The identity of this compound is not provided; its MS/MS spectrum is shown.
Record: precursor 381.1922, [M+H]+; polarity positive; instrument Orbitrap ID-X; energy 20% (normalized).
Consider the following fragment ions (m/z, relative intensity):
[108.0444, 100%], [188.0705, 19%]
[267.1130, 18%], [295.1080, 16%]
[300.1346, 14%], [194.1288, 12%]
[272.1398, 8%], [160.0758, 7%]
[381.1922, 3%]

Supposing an [M+H]+ ion, M works out to 381.1922 - 1.0073 = 380.1849 Da.
Within 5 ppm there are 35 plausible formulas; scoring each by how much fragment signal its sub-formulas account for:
C21H24N4O3 +0.2 ppm, 100%
C14H24N10OS -1.6 ppm, 100%
C16H25ClN8O +2.5 ppm, 100%
Equal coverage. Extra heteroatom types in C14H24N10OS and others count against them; C21H24N4O3 stands (+0.2 ppm, RDBE 12).
Annotated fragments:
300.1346 C16H18N3O3+, loss of C5H7N
272.1398 C15H18N3O2+, loss of C6H7NO
194.1288 C10H16N3O+, loss of C11H9NO2
188.0705 C11H10NO2+, loss of C10H15N3O
108.0444 C6H6NO+, loss of C15H19N3O2
Pretty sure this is C(=O)(Cc1c[nH]c2ccc(OC)cc12)N1CCN(C(=O)c2cccn2C)CC1 - formula checks out as C21H24N4O3.
Isomers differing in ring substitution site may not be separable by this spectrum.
